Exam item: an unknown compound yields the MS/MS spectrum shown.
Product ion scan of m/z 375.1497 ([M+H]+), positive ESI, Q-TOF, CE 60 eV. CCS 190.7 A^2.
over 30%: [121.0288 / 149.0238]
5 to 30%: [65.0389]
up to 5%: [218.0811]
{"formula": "C18H22N4O3S", "smiles": "CC(C)Cc1nsc(N2CCN(C(=O)c3ccc4c(c3)OCO4)CC2)n1"}
